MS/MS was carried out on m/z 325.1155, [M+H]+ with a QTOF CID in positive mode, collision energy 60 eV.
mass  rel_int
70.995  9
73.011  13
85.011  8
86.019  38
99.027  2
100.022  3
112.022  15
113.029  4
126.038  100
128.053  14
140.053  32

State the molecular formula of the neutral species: C14H20N4OS2
Give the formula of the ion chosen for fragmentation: C14H21N4OS2+
Peak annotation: 140.053 C7H10NS+, 128.053 C6H10NS+, 126.038 C6H8NS+, 113.029 C5H7NS+, 112.022 C5H6NS+
State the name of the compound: 3-[(4,5-dimethyl-1,3-thiazol-2-yl)methyl]-1-[2-(5-methyl-1,3-thiazol-2-yl)propyl]urea
Resolved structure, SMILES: Cc1cnc(C(C)CNC(=O)NCc2nc(C)c(C)s2)s1
